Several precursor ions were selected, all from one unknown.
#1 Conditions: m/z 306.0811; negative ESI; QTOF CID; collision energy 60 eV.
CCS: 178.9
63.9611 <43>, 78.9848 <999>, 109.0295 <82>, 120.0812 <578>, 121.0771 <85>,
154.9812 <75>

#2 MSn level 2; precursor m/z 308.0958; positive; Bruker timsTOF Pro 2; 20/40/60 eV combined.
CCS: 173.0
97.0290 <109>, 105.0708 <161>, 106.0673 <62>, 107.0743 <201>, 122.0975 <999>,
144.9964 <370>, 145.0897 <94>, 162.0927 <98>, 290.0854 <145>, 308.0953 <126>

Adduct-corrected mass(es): 307.0884 from 306.0811 as [M-H]-; 307.0885 from 308.0958 as [M+H]+.
Q: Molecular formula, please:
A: C15H17NO4S
Q: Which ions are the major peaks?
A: from the [M-H]- precursor, 154.9812 C6H3O3S-, 120.0812 C8H10N-, 78.9848 CH3O2S-, 63.9611 O2S-
Q: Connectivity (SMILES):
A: Cc1cc(C)cc(NC(=O)CS(=O)(=O)c2ccoc2C)c1
